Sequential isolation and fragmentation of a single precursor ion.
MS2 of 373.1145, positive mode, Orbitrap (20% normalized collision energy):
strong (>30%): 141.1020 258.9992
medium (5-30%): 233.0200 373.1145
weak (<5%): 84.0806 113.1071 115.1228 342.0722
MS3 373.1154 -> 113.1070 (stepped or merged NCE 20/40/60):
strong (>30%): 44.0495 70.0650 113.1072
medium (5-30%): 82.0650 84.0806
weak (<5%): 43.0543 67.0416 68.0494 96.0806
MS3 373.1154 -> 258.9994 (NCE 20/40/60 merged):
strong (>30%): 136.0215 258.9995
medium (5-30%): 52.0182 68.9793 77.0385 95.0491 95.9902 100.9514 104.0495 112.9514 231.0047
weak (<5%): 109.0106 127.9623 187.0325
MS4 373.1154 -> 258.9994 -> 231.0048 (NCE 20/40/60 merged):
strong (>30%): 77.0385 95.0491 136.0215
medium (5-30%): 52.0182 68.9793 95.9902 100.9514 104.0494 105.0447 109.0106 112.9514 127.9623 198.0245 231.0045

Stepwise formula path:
C18H21N4OS2+ -(C12H8N2OS2)-> C6H13N2+
C18H21N4OS2+ -(C6H14N2)-> C12H7N2OS2+ -(CO)-> C11H7N2S2+
{"adduct": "[M+H]+", "formula": "C18H20N4OS2", "smiles": "CNC1CCCN(C(=O)c2cc3sc(Nc4ccccc4)nc3s2)C1"}
